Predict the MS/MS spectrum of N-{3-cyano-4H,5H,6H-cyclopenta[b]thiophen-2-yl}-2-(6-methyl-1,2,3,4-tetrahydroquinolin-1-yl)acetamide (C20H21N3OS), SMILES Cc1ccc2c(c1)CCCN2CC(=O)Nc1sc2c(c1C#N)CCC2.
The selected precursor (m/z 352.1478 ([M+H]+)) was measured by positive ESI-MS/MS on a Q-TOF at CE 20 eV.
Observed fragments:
strong (>30%): 352.1485 [C20H22N3OS+] 160.1129 [C11H14N+]
medium (5-30%): 147.1050 [C10H13N+]
weak (<5%): 335.1220 [C20H19N2OS+]
Ion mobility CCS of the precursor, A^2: 187.3
